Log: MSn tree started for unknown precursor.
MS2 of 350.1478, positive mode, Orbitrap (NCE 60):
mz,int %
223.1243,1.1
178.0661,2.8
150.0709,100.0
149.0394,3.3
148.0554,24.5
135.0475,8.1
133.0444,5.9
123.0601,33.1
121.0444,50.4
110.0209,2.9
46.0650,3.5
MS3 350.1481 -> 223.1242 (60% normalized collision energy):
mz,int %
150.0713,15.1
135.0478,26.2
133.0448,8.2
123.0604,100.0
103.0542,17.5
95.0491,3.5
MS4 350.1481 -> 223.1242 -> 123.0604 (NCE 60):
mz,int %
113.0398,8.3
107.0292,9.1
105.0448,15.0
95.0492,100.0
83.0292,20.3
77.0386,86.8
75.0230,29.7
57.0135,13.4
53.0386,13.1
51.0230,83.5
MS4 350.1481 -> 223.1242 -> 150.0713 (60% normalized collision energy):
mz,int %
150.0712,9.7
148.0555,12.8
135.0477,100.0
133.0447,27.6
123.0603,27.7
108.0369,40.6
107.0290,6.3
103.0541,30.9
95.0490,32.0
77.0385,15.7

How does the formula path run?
C15H20F4N3O2+ -(C3H4F3NO)-> C12H16FN2O+ -(C4H8N2O)-> C8H8F+
C15H20F4N3O2+ -(C3H4F3NO)-> C12H16FN2O+ -(C3H7NO)-> C9H9FN+
adduct	[M+H]+
formula	C15H19F4N3O2
smiles	CCNC(=O)CNC(=O)C(NCC(F)(F)F)c1ccc(F)cc1C
